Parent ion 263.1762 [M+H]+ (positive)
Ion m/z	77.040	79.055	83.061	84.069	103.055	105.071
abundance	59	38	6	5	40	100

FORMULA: C15H22N2O2
FRAGMENTS: 105.071 C8H9+, 103.055 C8H7+, 77.040 C6H5+
GROUPS: carboxylic acid; tertiary amine; benzene ring; piperazine
SMILES: Cc1ccccc1CN1CCN(C(C)C(=O)O)CC1
INSTRUMENT: Bruker timsTOF Pro 2
COLLISION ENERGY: 60 eV
CCS: 162.0
